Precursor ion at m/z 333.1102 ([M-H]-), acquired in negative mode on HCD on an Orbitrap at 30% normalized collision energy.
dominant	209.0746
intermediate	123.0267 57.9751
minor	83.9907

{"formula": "C17H22N2OS2", "fragments": "209.0746 C10H13N2OS-; 123.0267 C7H7S-; 57.9751 CNS-", "rdbe": "8", "smiles": "O=C1C(CSCc2ccccc2)NC(=S)N1C1CCCCC1"}
